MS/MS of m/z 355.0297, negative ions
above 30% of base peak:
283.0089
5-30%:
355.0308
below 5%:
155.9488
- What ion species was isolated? [M-H]-
- Calc. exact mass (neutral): 356.0372
- Chemical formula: C14H17BrN2O4
- What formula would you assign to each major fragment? 283.0089 C11H12BrN2O2-
- How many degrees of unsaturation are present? 7
- Identify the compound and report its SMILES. O=C(O)CCN(CC1CCCO1)C(=O)c1cncc(Br)c1
- Instrument: Bruker timsTOF Pro 2
- Energy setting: 20 eV
- CCS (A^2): 176.0
